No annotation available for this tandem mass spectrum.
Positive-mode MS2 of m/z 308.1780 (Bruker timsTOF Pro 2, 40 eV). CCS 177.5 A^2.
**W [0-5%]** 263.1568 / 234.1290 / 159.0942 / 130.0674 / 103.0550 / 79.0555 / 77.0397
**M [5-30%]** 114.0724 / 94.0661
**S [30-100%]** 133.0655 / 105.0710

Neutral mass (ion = [M+H]+): 308.1780 - 1.0073 = 307.1707 Da.
Mass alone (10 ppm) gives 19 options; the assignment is C16H22FN3O2, error +3.6 ppm, RDBE 7.
Which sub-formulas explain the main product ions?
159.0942 C7H12FN2O+, loss of C9H11NO
114.0724 C6H9FN+, loss of C10H14N2O2
Bond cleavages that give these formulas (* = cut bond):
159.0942 *CC1CC(F)CN1CC(N)=O
114.0724 *CC1CC(F)CN1C*
Result: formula C16H22FN3O2, SMILES Cc1cc(C)cc(C(=O)NCC2CC(F)CN2CC(N)=O)c1
